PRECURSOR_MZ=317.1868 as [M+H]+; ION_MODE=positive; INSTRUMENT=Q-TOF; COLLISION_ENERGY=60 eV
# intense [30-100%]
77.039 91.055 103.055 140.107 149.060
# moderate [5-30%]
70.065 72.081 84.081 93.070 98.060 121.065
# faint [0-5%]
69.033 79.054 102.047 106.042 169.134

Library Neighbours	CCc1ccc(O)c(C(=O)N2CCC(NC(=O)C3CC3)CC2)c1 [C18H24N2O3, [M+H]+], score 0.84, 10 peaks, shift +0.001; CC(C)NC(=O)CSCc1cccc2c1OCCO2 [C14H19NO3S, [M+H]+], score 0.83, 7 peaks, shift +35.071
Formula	C18H24N2O3
Fragments	149.060 C9H9O2+; 140.107 C8H14NO+; 103.055 C8H7+; 91.055 C7H7+; 77.039 C6H5+
Groups	amide, phenol, benzene ring, pyrrolidine
Smiles	CCc1cc(C(=O)N2CCC(C(=O)N3CCCC3)C2)ccc1O
